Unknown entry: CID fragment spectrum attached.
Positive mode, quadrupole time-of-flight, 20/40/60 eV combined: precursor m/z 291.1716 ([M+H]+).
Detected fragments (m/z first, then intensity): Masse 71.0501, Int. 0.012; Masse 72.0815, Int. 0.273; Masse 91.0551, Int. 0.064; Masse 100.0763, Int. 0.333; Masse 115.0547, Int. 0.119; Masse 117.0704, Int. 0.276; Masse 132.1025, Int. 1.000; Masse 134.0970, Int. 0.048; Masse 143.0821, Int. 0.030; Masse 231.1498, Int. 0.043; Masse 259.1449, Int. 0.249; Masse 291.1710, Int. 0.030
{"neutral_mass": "290.1630", "precursor_ion": "C16H23N2O3+", "formula": "C16H22N2O3", "smiles": "COC(=O)C(C)(C)CNC(=O)NC1Cc2ccccc2C1"}
